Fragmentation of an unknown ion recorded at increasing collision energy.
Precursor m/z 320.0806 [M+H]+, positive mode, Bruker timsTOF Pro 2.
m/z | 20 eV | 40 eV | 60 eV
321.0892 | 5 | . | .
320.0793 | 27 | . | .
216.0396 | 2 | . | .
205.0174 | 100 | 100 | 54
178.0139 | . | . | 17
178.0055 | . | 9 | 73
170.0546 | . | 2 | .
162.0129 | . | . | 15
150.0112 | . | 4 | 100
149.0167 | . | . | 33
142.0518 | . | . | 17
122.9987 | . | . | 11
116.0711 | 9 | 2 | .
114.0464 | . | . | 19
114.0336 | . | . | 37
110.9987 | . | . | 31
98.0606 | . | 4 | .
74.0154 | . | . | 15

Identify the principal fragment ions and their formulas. 205.0174 C10H6ClN2O+, 142.0518 C6H8NO3+, 110.9987 C6H4Cl+, 74.0154 C6H2+
Elemental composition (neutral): C15H14ClN3O3
State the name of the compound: 1-[3-(3-chlorophenyl)-1H-pyrazole-4-carbonyl]pyrrolidine-3-carboxylic acid
Connectivity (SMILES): O=C(O)C1CCN(C(=O)c2c[nH]nc2-c2cccc(Cl)c2)C1
